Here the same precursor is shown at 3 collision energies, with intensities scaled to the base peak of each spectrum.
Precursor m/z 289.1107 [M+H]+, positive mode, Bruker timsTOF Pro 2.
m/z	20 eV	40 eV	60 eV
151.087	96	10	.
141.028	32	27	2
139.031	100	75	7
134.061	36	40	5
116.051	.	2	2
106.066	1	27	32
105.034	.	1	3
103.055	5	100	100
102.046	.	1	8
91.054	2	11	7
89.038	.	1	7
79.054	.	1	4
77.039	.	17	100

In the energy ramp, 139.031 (C8H8Cl+) starts as the base peak and 103.055 (C8H7+) ends as it.
1. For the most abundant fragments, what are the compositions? 151.087 C8H11N2O+, 139.031 C8H8Cl+, 134.061 C8H8NO+, 106.066 C7H8N+, 103.055 C8H7+, 91.054 C7H7+, 77.039 C6H5+
2. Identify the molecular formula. C16H17ClN2O
3. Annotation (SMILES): CC(NCc1ccc(C(N)=O)cc1)c1ccccc1Cl
